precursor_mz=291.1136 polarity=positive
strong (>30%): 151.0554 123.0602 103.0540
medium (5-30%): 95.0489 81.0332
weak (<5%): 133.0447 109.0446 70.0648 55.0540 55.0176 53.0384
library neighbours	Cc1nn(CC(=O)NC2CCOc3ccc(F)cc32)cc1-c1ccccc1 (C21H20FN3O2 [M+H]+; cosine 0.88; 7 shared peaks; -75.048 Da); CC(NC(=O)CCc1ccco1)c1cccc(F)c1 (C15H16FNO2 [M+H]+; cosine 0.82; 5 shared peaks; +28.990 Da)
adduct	[M+H]+
formula	C15H15FN2O3
smiles	O=C(NCc1ccoc1)NC1CCOc2ccc(F)cc21
instrument	Orbitrap ID-X
collision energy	NCE 60
